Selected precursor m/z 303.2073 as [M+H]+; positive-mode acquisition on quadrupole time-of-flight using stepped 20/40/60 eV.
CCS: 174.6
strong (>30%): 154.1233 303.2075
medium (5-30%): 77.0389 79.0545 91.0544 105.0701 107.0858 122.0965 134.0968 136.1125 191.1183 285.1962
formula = C18H26N2O2
groups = amide; alcohol; tertiary amine; benzene ring; piperidine
smiles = Cc1ccc(NC(=O)CN2CC3CCC2(CO)CC3)c(C)c1
